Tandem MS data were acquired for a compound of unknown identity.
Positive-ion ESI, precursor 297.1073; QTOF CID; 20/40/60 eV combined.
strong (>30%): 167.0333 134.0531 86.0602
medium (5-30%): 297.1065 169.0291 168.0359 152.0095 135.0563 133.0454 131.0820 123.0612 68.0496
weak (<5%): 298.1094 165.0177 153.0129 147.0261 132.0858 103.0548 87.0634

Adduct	[M+H]+
Formula	C14H17FN2O2S
Smiles	O=C(NC1CCSc2ccc(F)cc21)C1CC(O)CN1
